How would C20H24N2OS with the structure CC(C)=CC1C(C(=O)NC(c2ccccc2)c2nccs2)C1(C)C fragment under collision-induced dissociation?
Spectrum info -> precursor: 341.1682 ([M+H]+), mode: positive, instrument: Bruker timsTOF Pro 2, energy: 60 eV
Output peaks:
173.0302(100) <C10H7NS+>|174.0378(99) <C10H8NS+>|81.0706(81) <C6H9+>|79.0549(37) <C6H7+>|130.0655(23) <C9H8N+>|95.0863(19) <C7H11+>|93.0703(17) <C7H9+>|123.1174(16) <C9H15+>|77.0392(15) <C6H5+>|91.0548(14) <C7H7+>|105.0707(13) <C8H9+>|109.0652(9) <C7H9O+>|108.0937(7) <C8H12+>|103.0546(5)|121.0653(4)|147.0265(4).
Collision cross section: 189.2
